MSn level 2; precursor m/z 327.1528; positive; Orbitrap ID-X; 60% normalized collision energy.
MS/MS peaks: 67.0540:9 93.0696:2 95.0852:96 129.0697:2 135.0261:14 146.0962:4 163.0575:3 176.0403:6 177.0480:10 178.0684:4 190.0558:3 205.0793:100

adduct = [M+H]+
formula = C19H22N2OS
groups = amide; benzene ring; thiazole
smiles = CCc1ccc(-c2csc(NC(=O)C3CC4CCC3C4)n2)cc1
